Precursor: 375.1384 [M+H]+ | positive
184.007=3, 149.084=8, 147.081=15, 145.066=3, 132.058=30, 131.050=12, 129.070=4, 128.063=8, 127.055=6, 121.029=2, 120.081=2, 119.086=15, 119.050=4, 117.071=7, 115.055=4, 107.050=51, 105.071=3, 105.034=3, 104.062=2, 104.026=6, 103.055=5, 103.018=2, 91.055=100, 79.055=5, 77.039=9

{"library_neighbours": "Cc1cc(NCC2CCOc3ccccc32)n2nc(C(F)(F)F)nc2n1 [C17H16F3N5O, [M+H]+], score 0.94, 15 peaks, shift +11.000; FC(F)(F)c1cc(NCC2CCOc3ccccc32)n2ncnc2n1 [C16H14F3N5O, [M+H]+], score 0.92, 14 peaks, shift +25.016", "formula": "C19H22N2O4S", "diagnostic_ions": "91.055 = benzyl/tropylium, 77.039 = phenyl", "smiles": "CN(C)C(=O)c1ccc(S(=O)(=O)NCC2CCOc3ccccc32)cc1", "instrument": "Bruker timsTOF Pro 2", "collision_energy": "60 eV", "ccs": "179.3"}
